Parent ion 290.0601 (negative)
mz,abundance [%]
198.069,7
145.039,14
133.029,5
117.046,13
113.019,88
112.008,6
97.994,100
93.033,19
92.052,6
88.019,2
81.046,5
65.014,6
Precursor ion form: [M-H]-. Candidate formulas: C13H13N3O3S (-1.3 ppm), C9H17F3NO2PS (+1.4 ppm), C14H6FN7 (+1.7 ppm), C7H16Cl2FN5O2 (+3.0 ppm), C13H16ClF2NS (+4.7 ppm); 48 CHNOPSFCl formulas within 10 ppm. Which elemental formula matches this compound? C13H13N3O3S. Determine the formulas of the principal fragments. 145.039 C8H5N2O-; 113.019 C4H5N2S-; 97.994 C3H2N2S-; 93.033 C6H5O-; 92.052 C6H6N-. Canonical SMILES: Cc1csc(NC(=O)c2ccccc2OCC(N)=O)n1. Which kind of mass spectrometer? Bruker timsTOF Pro 2. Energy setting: 60 eV. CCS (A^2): 163.9.
